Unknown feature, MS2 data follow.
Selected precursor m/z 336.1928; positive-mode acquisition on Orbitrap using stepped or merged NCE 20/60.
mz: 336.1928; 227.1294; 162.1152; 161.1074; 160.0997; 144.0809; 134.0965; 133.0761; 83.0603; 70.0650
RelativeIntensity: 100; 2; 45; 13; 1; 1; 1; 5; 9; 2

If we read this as [M+H]+, the neutral should be 336.1928 - 1.0073 = 335.1855 Da.
Even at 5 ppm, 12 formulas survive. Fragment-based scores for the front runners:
C18H21N7 -1.0 ppm, 100%
C10H25N9O2S +1.0 ppm, 72%
C17H25N3O4 +3.0 ppm, 98%
C15H22FN7O -4.4 ppm, 100%
Equal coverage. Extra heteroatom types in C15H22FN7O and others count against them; C18H21N7 stands (-1.0 ppm, RDBE 12).
The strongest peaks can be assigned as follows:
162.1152 C10H14N2+, loss of C8H8N5
161.1074 C10H13N2+, loss of C8H9N5
133.0761 C8H9N2+, loss of C10H13N5
83.0603 C4H7N2+, loss of C14H15N5
Fragment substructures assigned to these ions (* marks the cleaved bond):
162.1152 *Cc1ccnc(N2CCCC2)c1
161.1074 *Cc1ccnc(N2CCCC2)c1
83.0603 *n1ccnc1C
Everything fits Cc1nccn1-c1cc(NCc2ccnc(N3CCCC3)c2)ncn1, a C18H21N7 molecule.
